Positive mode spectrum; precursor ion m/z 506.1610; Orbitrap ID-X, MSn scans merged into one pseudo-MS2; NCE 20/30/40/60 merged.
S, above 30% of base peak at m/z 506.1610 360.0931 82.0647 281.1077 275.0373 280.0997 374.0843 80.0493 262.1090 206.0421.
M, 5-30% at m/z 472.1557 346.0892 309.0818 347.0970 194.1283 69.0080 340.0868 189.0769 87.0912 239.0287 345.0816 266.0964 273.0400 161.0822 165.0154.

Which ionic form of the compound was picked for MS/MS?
[M+H]+
Computed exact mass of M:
505.1544
Which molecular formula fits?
C21H24FN7O5S
Which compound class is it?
Benzenesulfonyl compounds
Translate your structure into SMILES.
CC(C)c1noc(C2CCN(c3ncnc(Nc4ccc(S(C)(=O)=O)cc4F)c3[N+](=O)[O-])CC2)n1
